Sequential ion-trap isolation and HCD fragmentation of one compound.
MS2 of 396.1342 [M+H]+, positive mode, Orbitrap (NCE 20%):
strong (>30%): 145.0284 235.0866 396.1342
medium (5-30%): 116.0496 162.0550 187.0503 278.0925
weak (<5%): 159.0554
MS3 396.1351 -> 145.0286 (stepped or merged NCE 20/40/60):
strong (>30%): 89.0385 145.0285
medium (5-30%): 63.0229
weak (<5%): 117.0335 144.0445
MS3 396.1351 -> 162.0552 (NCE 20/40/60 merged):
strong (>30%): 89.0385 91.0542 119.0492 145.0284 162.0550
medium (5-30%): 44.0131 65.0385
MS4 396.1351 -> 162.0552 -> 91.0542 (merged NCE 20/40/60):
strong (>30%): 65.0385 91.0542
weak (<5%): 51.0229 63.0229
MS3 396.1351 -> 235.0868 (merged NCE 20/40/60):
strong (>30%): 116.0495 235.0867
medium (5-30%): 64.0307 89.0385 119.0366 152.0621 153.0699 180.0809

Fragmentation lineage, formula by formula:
C24H18N3O3+ -(C15H13N3O)-> C9H5O2+
C24H18N3O3+ -(C15H10N2O)-> C9H8NO2+ -(C2HNO2)-> C7H7+
C24H18N3O3+ -(C9H7NO2)-> C15H11N2O+
FORMULA	C24H17N3O3
SMILES	c1cccc(COc2ccc(C=NNC(=O)c3cc4ccccc4o3)cc2)c1C#N
